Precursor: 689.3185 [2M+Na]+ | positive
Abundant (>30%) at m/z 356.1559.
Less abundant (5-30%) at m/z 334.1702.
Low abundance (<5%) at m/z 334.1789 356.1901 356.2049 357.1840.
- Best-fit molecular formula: C18H21F2N3O
- Which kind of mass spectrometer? Bruker timsTOF Pro 2
- Which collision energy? 20 eV
- Collision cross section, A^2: 239.1
